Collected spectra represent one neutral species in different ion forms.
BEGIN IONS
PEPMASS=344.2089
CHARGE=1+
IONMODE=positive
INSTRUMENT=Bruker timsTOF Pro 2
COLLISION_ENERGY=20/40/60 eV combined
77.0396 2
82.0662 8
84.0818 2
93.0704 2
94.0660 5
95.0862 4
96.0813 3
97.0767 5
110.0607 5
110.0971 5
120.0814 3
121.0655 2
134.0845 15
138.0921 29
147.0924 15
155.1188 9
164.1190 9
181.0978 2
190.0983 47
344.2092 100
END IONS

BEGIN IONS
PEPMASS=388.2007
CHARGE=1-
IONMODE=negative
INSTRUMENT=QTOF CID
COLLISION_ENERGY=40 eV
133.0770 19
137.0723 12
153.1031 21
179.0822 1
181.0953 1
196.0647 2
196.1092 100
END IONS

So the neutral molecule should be 343.2016 from 344.2089 as [M+H]+; 343.2025 from 388.2007 as [M+HCOO]-.
Determine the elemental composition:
C18H25N5O2
MS2 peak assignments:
from the [M+H]+ precursor, 190.0983 C10H12N3O+; 164.1190 C9H14N3+; 147.0924 C9H11N2+; 138.0921 C8H12NO+; 134.0845 C8H10N2+
Which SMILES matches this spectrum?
C1CCC12NC(=O)CCC2NC(=O)NCCc1cnc(C2CC2)nc1
Which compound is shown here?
1-[2-(2-cyclopropylpyrimidin-5-yl)ethyl]-3-{6-oxo-5-azaspiro[3.5]nonan-9-yl}urea
